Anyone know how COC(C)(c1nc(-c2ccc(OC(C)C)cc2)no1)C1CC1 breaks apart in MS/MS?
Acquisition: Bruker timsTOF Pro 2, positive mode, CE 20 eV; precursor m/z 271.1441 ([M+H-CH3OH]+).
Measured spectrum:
(95.050,23%) = C6H7O+,
(133.040,8%) = C7H5N2O+,
(160.077,10%),
(161.036,15%) = C8H5N2O2+,
(201.103,16%) = C12H13N2O+,
(203.082,100%) = C11H11N2O2+,
(229.098,8%) = C13H13N2O2+,
(271.145,30%) = C16H19N2O2+
CCS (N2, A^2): 173.9
